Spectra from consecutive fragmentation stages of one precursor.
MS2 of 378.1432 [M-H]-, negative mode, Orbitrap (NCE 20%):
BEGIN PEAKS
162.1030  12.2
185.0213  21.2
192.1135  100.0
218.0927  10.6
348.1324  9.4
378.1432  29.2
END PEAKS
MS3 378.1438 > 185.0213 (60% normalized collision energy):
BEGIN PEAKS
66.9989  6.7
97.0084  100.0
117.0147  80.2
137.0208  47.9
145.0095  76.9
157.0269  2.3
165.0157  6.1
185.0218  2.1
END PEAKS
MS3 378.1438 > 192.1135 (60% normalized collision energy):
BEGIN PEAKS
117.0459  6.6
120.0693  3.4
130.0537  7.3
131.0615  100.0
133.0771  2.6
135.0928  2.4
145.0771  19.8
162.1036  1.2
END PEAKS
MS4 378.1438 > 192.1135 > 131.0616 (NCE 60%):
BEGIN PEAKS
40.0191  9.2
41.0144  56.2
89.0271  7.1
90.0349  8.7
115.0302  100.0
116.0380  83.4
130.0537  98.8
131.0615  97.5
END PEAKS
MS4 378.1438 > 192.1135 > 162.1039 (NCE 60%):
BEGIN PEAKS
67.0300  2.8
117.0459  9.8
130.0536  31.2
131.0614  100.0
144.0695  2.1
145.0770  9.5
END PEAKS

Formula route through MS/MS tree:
C19H19F3N3O2- -(C9H5F3O)-> C10H14N3O- -(C2H7NO)-> C8H7N2-
C19H19F3N3O2- -(C9H5F3O)-> C10H14N3O- -(CH2O)-> C9H12N3-
1. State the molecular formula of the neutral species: C19H20F3N3O2
2. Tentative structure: O=C(Cc1ccc(C(F)(F)F)cc1)N1CCc2[nH]cnc2C12CCOCC2
